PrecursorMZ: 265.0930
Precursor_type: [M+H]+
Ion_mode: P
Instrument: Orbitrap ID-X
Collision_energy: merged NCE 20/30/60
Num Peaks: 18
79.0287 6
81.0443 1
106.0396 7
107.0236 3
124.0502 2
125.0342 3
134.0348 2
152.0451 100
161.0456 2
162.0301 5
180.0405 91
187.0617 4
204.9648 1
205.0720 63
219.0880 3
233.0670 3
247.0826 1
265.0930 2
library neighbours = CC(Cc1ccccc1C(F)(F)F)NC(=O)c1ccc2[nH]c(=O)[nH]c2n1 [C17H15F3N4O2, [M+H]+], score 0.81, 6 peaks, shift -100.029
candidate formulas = C11H12N4O4 (-0.5 ppm), C11H20O3S2 (+1.3 ppm), C6H15F3N4O2S (-4.0 ppm), C6H12F4N4O3 (+4.4 ppm), C8H13FN4O5 (-4.8 ppm); 12 CHNOPSFCl formulas within 5 ppm
formula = C11H12N4O4
fragments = 219.0880 C10H11N4O2+; 205.0720 C9H9N4O2+; 187.0617 C9H7N4O+; 162.0301 C7H4N3O2+; 106.0396 C5H4N3+
groups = ester, amide, methoxy, pyridine, imidazole
smiles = COC(=O)C(C)NC(=O)c1ccc2[nH]c(=O)[nH]c2n1
name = methyl (2S)-2-({2-oxo-1H,2H,3H-imidazo[4,5-b]pyridin-5-yl}formamido)propanoate
